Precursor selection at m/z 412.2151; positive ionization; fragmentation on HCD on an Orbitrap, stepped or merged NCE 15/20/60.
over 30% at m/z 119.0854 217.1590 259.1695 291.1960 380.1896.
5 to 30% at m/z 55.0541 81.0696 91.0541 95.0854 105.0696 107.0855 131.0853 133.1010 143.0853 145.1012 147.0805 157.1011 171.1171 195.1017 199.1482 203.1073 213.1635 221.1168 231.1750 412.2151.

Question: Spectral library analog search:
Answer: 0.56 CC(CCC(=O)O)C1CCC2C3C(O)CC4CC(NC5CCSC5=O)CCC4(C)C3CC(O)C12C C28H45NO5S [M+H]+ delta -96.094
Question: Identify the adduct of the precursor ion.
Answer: [M+H-H2O]+
Question: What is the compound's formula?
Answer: C21H35NO6S
Question: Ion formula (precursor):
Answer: C21H34NO5S+
Question: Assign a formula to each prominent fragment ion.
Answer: 380.1896 C20H30NO4S+, 291.1960 C18H27O3+, 259.1695 C17H23O2+, 231.1750 C16H23O+
Question: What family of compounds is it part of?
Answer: Macrolides and analogues
Question: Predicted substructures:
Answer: carboxylic acid; lactone; alcohol; methoxy; primary amine; thioether
Question: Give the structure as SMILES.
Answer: COC1C=CC(C)(O)C(SCC(N)C(=O)O)CC(=O)OC(C)C(C)CCC=C1C
